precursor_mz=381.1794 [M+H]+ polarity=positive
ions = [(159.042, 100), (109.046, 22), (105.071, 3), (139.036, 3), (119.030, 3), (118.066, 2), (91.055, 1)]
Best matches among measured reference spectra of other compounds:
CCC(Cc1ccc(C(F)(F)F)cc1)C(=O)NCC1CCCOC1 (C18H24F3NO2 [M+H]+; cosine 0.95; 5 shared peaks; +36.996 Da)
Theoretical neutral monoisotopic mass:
380.1712
Suggest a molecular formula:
C20H23F3N2O2
Which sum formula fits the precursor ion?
C20H24F3N2O2+
Which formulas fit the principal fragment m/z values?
159.042 C8H6F3+
Groups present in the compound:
urea; benzene ring; trifluoromethyl
Output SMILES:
CCOCc1ccccc1CNC(=O)N(C)Cc1ccc(C(F)(F)F)cc1
Which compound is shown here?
3-{[2-(ethoxymethyl)phenyl]methyl}-1-methyl-1-{[4-(trifluoromethyl)phenyl]methyl}urea
Instrument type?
Bruker timsTOF Pro 2
Which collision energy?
60 eV
Collision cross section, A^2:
184.8
